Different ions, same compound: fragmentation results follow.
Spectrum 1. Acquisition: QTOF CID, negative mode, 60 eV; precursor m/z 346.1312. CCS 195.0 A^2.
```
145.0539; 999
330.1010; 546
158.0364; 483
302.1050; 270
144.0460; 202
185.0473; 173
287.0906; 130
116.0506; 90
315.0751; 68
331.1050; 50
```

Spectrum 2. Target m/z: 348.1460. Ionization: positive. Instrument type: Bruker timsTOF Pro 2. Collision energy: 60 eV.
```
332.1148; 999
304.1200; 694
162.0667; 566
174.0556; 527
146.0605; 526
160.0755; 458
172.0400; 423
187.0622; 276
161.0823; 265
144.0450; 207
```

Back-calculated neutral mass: 347.1385 from 346.1312 as [M-H]-, 347.1387 from 348.1460 as [M+H]+.
FORMULA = C19H17N5O2
FRAGMENTS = from the [M-H]- precursor, 330.1010 C18H12N5O2-; 302.1050 C17H12N5O-; 185.0473 C9H5N4O-; 144.0460 C9H6NO-; 116.0506 C8H6N-
NAME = 3,3-dimethyl-2-oxo-N-[4-(4H-1,2,4-triazol-4-yl)phenyl]-2,3-dihydro-1H-indole-5-carboxamide
SMILES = CC1(C)C(=O)Nc2ccc(C(=O)Nc3ccc(-n4cnnc4)cc3)cc21
